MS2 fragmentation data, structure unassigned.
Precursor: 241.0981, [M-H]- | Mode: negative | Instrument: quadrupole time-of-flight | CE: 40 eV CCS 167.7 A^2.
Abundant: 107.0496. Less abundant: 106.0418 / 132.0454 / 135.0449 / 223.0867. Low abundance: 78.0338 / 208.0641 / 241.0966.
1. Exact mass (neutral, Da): 242.1055
2. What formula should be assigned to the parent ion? C14H13N2O2-
3. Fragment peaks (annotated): 223.0867 C14H11N2O-; 135.0449 C8H7O2-; 132.0454 C8H6NO-; 107.0496 C7H7O-; 106.0418 C7H6O-
4. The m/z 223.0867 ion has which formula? C14H11N2O-
5. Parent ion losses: H2O (water) to 223.0867
6. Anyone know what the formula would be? C14H14N2O2
7. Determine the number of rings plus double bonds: 9
8. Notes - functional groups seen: amide, phenol, benzene ring, pyridine
9. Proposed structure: Cc1cccc(C(=O)NCc2cccnc2)c1O
10. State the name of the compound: 2-hydroxy-3-methyl-N-[(pyridin-3-yl)methyl]benzamide
